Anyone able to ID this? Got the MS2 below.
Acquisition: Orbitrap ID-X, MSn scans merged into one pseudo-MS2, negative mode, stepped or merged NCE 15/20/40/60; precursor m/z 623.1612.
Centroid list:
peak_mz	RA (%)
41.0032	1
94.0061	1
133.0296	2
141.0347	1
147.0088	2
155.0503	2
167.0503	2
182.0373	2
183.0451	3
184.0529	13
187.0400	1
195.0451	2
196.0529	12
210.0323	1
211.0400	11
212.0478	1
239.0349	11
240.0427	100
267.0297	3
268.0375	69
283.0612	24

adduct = [M+HCOO]-
formula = C27H30O14
groups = phenol, alcohol, methoxy, glycoside, benzene ring
smiles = COc1cc2c(=O)c(-c3ccc(O)cc3)coc2cc1OC1OC(COC2OCC(O)C(O)C2O)C(O)C(O)C1O
name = 6''-O-xylosyl-glycitin
